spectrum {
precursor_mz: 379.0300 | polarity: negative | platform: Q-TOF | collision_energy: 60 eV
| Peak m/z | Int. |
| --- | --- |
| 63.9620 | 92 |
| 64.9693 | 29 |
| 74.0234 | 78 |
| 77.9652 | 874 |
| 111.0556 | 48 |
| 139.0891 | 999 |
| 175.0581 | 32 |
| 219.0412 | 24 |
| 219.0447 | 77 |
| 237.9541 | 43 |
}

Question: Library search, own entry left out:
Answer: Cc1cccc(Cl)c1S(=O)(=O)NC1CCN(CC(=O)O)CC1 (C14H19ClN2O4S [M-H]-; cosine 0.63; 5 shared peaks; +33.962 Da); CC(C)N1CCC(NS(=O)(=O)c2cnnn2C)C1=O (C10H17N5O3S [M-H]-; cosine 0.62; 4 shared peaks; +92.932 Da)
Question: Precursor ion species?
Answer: [M-H]-
Question: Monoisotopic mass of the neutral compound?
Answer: 380.0364
Question: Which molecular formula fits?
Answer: C14H18Cl2N2O4S
Question: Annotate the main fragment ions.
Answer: 219.0447 C7H11N2O4S-; 139.0891 C7H11N2O-; 77.9652 NO2S-; 74.0234 C2H4NO2-; 63.9620 O2S-
Question: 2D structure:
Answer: C1CN(CC(=O)O)CCC1NS(=O)(=O)c1c(Cl)ccc(C)c1Cl
